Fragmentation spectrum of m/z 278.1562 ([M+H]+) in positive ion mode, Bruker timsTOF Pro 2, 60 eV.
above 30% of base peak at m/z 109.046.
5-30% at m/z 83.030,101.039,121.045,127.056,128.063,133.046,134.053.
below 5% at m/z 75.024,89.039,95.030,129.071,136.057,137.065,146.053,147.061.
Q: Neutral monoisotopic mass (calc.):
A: 277.1478
Q: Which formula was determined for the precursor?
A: C16H21FNO2+
Q: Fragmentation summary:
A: 146.053 C10H7F+, 134.053 C9H7F+, 133.046 C9H6F+, 121.045 C8H6F+, 109.046 C7H6F+
Q: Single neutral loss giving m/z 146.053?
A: C6H14NO2
Q: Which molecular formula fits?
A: C16H20FNO2
Q: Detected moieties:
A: amide, benzene ring, aryl fluoride
Q: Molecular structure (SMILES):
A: C1CC(C(=O)NCC2(c3cccc(F)c3)CC2)CCO1
